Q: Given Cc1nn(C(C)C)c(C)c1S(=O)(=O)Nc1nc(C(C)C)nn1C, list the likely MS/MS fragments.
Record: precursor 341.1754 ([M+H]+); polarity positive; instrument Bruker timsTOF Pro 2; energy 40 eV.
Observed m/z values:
97.0763 (66, C5H9N2+), 139.0982 (72, C6H11N4+), 140.1058 (68), 141.1138 (49, C6H13N4+), 159.0228 (100), 201.0698 (28, C8H13N2O2S+), 203.0606 (36), 299.1289 (21, C11H19N6O2S+)
CCS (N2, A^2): 187.3
